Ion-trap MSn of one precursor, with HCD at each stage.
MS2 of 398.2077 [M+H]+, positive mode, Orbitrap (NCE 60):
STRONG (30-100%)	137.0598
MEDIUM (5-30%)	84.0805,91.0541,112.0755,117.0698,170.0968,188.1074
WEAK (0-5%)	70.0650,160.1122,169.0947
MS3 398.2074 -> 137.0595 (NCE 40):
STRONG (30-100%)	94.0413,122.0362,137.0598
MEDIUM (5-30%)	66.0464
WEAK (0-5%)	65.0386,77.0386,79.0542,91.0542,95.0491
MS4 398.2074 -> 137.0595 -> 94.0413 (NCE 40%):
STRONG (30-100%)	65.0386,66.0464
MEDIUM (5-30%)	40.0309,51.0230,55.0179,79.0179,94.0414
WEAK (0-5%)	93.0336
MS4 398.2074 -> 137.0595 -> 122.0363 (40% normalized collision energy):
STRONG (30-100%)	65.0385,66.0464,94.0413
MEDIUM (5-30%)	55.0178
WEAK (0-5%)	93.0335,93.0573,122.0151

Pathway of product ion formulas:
C22H28N3O4+ -(C14H19N3O2)-> C8H9O2+ -(C2H3O)-> C6H6O+
C22H28N3O4+ -(C14H19N3O2)-> C8H9O2+ -(CH3)-> C7H6O2+
- What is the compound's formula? C22H27N3O4
- Deduced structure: COc1cc(CNC(=O)N2CCCC2Cc2ccccc2)ccc1OCC(N)=O
